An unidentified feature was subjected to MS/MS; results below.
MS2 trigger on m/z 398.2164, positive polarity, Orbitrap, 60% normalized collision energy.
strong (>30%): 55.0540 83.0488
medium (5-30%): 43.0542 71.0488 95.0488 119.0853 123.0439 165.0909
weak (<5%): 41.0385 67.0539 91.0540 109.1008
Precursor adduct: [M+NH4]+. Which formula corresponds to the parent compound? C20H28O7. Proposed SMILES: CC=C(C)C(=O)OC1C=C(CO)C(=O)C(OC(=O)C(C)=CCO)C1C(C)C. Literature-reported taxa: Sphaeranthus confertifolius.
